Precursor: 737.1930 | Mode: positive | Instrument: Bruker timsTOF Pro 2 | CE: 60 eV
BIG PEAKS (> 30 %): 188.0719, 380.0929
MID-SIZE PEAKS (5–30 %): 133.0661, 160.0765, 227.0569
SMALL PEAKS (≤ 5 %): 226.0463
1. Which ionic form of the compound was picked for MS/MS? [2M+Na]+
2. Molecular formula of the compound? C19H19NO4S
3. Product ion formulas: 380.0929 C19H19NNaO4S+
4. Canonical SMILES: COc1ccc(-c2nc(CS(=O)(=O)c3ccc(C)cc3C)co2)cc1
